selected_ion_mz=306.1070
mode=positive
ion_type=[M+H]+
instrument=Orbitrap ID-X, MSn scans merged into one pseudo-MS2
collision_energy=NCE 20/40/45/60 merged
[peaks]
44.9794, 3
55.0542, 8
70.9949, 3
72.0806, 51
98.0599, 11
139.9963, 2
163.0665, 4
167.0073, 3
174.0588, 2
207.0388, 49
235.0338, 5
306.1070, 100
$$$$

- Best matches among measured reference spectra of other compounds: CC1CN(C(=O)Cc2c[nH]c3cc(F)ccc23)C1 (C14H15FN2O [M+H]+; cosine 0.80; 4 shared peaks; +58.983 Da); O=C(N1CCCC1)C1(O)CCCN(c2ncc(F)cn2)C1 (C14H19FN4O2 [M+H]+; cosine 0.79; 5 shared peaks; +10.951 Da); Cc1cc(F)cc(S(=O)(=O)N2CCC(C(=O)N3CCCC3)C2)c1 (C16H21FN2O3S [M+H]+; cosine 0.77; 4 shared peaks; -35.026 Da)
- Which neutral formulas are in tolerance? C15H16FN3OS (-0.3 ppm), C14H18ClF2NO2 (+1.0 ppm), C12H17F2N3O2S (-4.0 ppm), C17H17ClFNO (+4.8 ppm); 21 CHNOPSFCl formulas within 5 ppm
- Assigned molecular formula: C15H16FN3OS
- Enter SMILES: c1cc(F)ccc1Nc1nc(CC(=O)N2CCCC2)cs1
